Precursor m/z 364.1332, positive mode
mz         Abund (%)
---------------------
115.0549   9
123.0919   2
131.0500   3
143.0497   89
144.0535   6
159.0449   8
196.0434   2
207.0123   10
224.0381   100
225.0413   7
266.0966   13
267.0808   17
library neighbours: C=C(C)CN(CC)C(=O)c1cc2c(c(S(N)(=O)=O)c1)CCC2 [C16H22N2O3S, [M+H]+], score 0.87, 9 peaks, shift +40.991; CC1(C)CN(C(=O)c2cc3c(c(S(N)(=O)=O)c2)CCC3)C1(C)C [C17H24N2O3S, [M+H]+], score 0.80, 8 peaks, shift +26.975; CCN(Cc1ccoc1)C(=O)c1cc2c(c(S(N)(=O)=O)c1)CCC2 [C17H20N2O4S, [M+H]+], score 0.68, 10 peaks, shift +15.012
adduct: [M+H]+
formula: C17H21N3O4S
fragments: 267.0808 C12H15N2O3S+, 266.0966 C12H16N3O2S+, 224.0381 C10H10NO3S+, 207.0123 C10H7O3S+, 143.0497 C10H7O+
smiles: NS(=O)(=O)c1cc(C(=O)N2CCN(C(=O)C3CC3)C2)cc2c1CCC2
instrument: Bruker timsTOF Pro 2
collision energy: 40 eV
ccs: 181.2
